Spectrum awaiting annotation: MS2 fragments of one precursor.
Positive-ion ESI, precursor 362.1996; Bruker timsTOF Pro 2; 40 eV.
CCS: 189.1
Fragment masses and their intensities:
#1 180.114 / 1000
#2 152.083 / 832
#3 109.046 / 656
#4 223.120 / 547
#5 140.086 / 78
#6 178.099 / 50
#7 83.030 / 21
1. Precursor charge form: [M+H]+
2. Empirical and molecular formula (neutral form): C18H24FN5O2
3. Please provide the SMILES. CN(Cc1ccc(F)cc1)C(=O)NCCCn1nc2n(c1=O)CCCC2
